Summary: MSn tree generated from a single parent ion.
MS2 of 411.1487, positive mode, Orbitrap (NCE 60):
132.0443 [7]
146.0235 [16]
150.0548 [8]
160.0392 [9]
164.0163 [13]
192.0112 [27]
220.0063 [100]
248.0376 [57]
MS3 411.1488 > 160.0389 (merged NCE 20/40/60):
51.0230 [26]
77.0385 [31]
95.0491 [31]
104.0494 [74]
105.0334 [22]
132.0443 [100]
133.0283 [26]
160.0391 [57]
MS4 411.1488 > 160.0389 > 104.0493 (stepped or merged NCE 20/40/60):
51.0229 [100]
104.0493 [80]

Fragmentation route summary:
C21H23N4O3S+ -(C12H17N3OS)-> C9H6NO2+ -(C2O2)-> C7H6N+
1. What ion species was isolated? [M+H]+
2. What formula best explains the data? C21H22N4O3S
3. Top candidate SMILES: O=C(Nc1cccc(C(=O)N2CCN(c3ccccn3)CC2)c1)C1=CSCCO1
4. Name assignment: N-{3-[4-(PYRIDIN-2-YL)PIPERAZINE-1-CARBONYL]PHENYL}-5,6-DIHYDRO-1,4-OXATHIINE-2-CARBOXAMIDE
